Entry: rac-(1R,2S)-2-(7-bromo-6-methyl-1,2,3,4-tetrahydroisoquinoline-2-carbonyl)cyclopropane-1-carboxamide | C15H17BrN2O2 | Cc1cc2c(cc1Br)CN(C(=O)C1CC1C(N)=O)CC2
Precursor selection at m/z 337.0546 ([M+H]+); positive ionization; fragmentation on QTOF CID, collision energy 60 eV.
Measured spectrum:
mz,Relative
196.1107,7
194.0969,6
180.0821,6
173.0835,13
158.0602,9
145.0880,13
144.0807,22
130.0783,98
129.0703,100
128.0620,10
127.0548,7
124.0396,6
118.0779,6
117.0713,6
115.0544,84
112.0385,8
Collision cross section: 173.7
